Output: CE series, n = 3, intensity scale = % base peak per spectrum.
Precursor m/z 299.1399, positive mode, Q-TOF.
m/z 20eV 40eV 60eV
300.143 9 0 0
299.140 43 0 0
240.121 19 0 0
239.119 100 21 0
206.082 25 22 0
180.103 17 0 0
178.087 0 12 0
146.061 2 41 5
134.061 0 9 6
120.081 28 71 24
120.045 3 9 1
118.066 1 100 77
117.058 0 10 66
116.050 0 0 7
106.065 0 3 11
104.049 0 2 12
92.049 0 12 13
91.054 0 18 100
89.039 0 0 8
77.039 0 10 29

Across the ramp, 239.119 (C15H15N2O+) is the base peak at the low end and 91.054 (C7H7+) at the high end.
Precursor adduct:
[M+H]+
Main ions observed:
239.119 C15H15N2O+; 206.082 C11H12NO3+; 180.103 C10H14NO2+; 178.087 C10H12NO2+; 146.061 C9H8NO+; 120.081 C8H10N+; 118.066 C8H8N+; 117.058 C8H7N+
Which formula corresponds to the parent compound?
C17H18N2O3
Best-matching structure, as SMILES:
COC(=O)CNc1cc(C(=O)Nc2ccccc2)ccc1C
Compound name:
methyl 2-{[2-methyl-5-(phenylcarbamoyl)phenyl]amino}acetate
